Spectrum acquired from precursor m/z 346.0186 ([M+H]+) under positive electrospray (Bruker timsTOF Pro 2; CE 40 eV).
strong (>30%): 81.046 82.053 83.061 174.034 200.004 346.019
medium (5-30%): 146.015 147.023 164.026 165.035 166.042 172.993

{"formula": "C13H13Cl2N3O2S", "smiles": "Cn1cnc(S(=O)(=O)N2CCc3c(Cl)cc(Cl)cc3C2)c1"}
